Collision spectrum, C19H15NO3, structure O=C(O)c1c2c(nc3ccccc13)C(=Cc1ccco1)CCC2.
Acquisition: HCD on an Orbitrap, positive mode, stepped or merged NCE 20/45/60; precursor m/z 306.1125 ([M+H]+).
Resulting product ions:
m/z | rel. int. | annotation
---: | ---: | ---:
306.1125 | 100 | C19H16NO3+
278.1179 | 20 | C18H16NO2+
276.1023 | 11 | C18H14NO2+
262.0866 | 7 | C17H12NO2+
232.1125 | 6 | C17H14N+
81.0333 | 5 | 
250.0865 | 4 | C16H12NO2+
288.1022 | 4 | C19H14NO2+
217.0890 | 4 | C16H11N+
234.0915 | 3 | C16H12NO+
277.1102 | 3 | C18H15NO2+
194.0965 | 3 | C14H12N+
263.0944 | 3 | C17H13NO2+
218.0967 | 3 | C16H12N+
210.0916 | 3 | C14H12NO+
260.1069 | 3 | C18H14NO+
